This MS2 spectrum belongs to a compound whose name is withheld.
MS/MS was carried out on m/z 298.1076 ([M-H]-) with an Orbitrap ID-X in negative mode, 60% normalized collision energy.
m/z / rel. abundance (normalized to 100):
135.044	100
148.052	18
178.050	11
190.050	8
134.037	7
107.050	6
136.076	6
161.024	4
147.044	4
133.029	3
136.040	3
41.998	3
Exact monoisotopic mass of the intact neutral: 299.1158
Fingerprint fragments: 41.998 = cyanate
So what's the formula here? C17H17NO4
What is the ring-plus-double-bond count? 10
State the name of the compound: n-trans-caffeoyltyramine
Structural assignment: O=C(C=Cc1ccc(O)c(O)c1)NCCc1ccc(O)cc1
Taxa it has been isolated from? Lycium chinense, Limoniastrum guyonianum, Ceratostigma willmottianum, Annona montana, among others
